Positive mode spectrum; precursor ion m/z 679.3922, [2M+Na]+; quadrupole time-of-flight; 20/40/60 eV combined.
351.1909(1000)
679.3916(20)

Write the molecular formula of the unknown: C17H24N6O
What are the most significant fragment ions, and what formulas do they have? 351.1909 C17H24N6NaO+
How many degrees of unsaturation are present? 9
